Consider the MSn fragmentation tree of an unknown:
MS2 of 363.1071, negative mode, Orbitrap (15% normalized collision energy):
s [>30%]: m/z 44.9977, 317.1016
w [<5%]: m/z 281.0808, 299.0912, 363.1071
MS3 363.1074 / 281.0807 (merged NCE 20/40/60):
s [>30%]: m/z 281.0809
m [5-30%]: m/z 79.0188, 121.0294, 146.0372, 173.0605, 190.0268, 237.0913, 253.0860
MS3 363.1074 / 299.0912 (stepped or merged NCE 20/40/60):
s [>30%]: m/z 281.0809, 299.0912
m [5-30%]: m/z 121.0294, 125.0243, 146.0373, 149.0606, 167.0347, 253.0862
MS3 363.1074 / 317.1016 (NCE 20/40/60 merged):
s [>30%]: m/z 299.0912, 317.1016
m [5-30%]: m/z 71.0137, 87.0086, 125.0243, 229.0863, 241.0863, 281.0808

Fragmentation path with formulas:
C18H19O8-, minus CH6O4 gives C17H13O4-
C18H19O8-, minus CH4O3 gives C17H15O5-
C18H19O8-, minus CH2O2 gives C17H17O6-
Name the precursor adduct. [M+HCOO]-. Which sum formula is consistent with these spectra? C17H18O6. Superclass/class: Pyrans / Pyranones and derivatives. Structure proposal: O=c1cc(CCc2ccccc2)oc2c1C(O)C(O)C(O)C2O. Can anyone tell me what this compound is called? Agarotetrol.
